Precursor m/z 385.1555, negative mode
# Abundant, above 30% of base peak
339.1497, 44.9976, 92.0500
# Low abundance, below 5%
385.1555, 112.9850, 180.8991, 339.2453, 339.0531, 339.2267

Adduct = [M+HCOO]-
Candidate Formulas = C15H24N4O3S (+1.1 ppm), C13H26F2N4S2 (+1.8 ppm), C13H26FN2O5P (+2.8 ppm), C16H17FN8 (+3.8 ppm), C11H23F2N6O2P (-4.5 ppm); 24 CHNOPSFCl formulas within 5 ppm
Formula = C15H24N4O3S
Rdbe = 6
Smiles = C(=O)(NCC1CCN(S(=O)(=O)N(C)C)CC1)Nc1ccccc1
Instrument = Orbitrap ID-X
Collision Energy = 20% (normalized)
